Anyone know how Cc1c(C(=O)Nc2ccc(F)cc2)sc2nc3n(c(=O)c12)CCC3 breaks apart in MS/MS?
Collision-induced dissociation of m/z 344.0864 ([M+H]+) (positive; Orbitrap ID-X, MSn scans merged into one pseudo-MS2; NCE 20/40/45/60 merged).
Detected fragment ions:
big peaks (>30%): 205.0430 [C10H9N2OS+],207.0586 [C10H11N2OS+],233.0379 [C11H9N2O2S+],344.0859 [C17H15FN3O2S+] | mid-size peaks (5-30%): 68.0494,94.9949,138.0007,156.0112
